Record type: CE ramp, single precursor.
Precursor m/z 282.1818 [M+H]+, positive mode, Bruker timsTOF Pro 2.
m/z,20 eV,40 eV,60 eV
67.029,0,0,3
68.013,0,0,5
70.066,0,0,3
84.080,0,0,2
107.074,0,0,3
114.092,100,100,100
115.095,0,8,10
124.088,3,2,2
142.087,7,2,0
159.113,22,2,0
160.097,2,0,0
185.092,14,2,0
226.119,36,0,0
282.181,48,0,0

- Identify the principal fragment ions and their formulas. 226.119 C10H16N3O3+, 159.113 C7H15N2O2+, 114.092 C6H12NO+
- Provide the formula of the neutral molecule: C14H23N3O3
- Substance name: N-(3-tert-butyl-1,2-oxazol-5-yl)-2-(3-methylmorpholin-4-yl)acetamide
- Deduced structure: CC1COCCN1CC(=O)Nc1cc(C(C)(C)C)no1
